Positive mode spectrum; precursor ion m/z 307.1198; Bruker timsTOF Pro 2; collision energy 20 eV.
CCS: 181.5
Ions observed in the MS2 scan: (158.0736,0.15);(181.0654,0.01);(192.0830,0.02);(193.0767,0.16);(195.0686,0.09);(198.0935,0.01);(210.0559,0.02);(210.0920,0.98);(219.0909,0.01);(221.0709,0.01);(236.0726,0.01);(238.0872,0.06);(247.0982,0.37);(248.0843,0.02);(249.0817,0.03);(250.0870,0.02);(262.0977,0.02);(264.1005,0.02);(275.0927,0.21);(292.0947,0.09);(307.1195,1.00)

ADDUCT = [M+H]+
NEUTRAL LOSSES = CH3 (a methyl radical) to 292.0947; CH4O (methanol) to 275.0927
FORMULA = C17H14N4O2
SMILES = c1(Cn2cncn2)cc(-c2c(OC)ccc3ccccc23)no1
